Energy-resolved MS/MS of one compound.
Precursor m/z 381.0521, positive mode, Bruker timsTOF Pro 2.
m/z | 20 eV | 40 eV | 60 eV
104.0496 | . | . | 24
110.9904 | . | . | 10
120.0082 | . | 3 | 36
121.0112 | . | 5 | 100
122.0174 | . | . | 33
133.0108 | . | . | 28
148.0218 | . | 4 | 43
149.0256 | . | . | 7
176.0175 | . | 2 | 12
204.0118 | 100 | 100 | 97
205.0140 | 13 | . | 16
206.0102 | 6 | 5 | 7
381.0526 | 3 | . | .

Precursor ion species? [M+H]+
Assign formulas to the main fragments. 204.0118 C10H6NO2S+; 120.0082 C6H2NO2+; 104.0496 C7H6N+
Formula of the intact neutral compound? C17H11F3N2O3S
Write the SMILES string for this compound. O=C(Nc1cccc(OC(F)(F)F)c1)c1ccc(-c2cccs2)[nH]c1=O
